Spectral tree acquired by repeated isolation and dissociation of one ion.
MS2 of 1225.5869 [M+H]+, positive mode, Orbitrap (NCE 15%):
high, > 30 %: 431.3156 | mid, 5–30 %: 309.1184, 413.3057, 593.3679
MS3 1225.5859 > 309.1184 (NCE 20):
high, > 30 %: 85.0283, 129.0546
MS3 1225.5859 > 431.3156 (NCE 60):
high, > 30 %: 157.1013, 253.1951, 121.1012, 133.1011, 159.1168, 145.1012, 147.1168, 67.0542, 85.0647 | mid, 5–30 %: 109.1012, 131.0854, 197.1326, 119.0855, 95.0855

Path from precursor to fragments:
C57H93O28+ -(C45H72O19)-> C12H21O9+
{"formula": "C57H92O28", "class": "Lipids and lipid-like molecules > Steroids and steroid derivatives > Steroidal glycosides", "np_class": "Terpenoids > Steroids > Furostane steroids", "smiles": "C1(OC2C(CO)OC(OC3CCC4(C)C(=CCC5C4CCC4(C)C5CC5OC6(CCC(C)(COC7OC(CO)C(O)C(O)C7O)O6)C(C)C54)C3)C(OC3OC(CO)C(O)C(OC4OC(CO)C(O)C(O)C4O)C3O)C2O)OC(C)C(O)C(O)C1O", "main_genus": "Avena"}
